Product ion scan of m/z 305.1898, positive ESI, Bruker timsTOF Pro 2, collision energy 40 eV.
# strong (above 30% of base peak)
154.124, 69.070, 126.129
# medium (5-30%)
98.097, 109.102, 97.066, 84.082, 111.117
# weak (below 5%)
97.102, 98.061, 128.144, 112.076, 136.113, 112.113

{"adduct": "[M+H]+", "precursor_ion": "C14H29N2O3S+", "fragments": "154.124 C9H16NO+; 126.129 C8H16N+; 109.102 C8H13+; 98.097 C6H12N+; 69.070 C5H9+", "formula": "C14H28N2O3S", "smiles": "CCS(=O)(=O)CC(C)NC(=O)N1CC(C)CCCC1C", "name": "N-[1-(ethanesulfonyl)propan-2-yl]-2,6-dimethylazepane-1-carboxamide"}
